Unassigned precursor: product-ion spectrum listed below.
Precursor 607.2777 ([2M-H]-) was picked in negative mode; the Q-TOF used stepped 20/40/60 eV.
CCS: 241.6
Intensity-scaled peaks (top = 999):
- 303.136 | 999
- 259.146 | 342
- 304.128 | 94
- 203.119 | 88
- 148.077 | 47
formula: C16H20N2O4
smiles: CCC(=O)Nc1cccc(C(=O)N2CC(C)C(C(=O)O)C2)c1
name: rac-(3R,4R)-4-methyl-1-(3-propanamidobenzoyl)pyrrolidine-3-carboxylic acid
